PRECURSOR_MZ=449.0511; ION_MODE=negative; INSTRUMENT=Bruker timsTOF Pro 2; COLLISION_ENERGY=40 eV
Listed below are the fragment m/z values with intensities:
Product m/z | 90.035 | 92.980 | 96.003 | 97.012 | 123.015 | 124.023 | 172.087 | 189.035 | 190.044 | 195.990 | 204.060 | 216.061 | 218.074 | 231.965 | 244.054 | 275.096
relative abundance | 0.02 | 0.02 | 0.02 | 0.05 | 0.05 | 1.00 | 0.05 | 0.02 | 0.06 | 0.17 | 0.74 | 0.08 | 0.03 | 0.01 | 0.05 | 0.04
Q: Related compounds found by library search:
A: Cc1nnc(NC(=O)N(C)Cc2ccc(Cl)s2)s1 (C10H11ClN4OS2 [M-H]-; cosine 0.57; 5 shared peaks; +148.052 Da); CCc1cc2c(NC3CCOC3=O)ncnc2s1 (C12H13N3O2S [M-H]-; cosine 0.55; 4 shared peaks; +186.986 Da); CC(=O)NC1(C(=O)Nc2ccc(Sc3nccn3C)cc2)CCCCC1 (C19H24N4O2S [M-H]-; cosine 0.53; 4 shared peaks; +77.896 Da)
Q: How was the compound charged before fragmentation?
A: [M-H]-
Q: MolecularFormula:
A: C19H19ClN4O3S2
Q: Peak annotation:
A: 204.060 C10H10N3S-, 195.990 C8H6NOS2-, 190.044 C9H8N3S-, 172.087 C10H10N3-, 124.023 C6H6NS-, 123.015 C6H5NS-, 97.012 C5H5S-
Q: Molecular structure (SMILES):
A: Cc1ccc(-c2nnc(SCC(=O)N(C)Cc3ccc(Cl)s3)n2CC(=O)O)cc1
